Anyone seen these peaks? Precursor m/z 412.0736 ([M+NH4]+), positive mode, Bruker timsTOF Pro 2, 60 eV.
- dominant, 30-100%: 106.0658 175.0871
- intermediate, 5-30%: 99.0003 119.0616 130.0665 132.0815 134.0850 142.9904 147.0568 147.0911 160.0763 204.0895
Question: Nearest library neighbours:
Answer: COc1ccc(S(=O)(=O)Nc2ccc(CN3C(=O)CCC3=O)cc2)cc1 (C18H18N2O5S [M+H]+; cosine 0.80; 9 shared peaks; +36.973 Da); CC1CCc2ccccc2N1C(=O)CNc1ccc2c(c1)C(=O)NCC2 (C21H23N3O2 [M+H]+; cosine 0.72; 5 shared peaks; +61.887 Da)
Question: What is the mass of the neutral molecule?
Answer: 394.0390
Question: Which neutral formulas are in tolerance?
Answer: C17H15ClN2O5S (+1.9 ppm), C10H17F2N2O8PS (-3.4 ppm), C12H11N8O4PS (+9.2 ppm); 233 CHNOPSFCl formulas within 10 ppm
Question: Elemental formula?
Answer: C17H15ClN2O5S
Question: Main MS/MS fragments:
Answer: 175.0871 C10H11N2O+; 160.0763 C10H10NO+; 147.0911 C9H11N2+; 132.0815 C9H10N+; 130.0665 C9H8N+; 106.0658 C7H8N+; 99.0003 C5H4Cl+
Question: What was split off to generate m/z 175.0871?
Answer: C7H8ClNO4S
Question: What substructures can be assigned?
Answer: imide; phenol; aniline nitrogen; sulfonamide; benzene ring; aryl chloride
Question: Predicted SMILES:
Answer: O=C1CCC(=O)N1Cc1ccc(NS(=O)(=O)c2cccc(Cl)c2O)cc1
